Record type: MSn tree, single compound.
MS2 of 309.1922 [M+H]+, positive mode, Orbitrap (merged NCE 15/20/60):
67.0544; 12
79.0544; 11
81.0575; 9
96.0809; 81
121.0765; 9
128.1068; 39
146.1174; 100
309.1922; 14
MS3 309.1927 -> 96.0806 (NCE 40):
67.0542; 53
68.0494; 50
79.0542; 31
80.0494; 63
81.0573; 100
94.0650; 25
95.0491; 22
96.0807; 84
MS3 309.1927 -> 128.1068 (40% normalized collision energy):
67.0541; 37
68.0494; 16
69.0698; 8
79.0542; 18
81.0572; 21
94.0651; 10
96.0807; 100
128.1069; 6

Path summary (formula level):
C15H25N4O3+ -(C9H15N3O3)-> C6H10N+
C15H25N4O3+ -(C8H11N3O2)-> C7H14NO+
Q: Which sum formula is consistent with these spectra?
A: C15H24N4O3
Q: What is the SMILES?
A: C1CC(O)(COC)CCN1C(=O)NC1CCc2[nH]ncc2C1
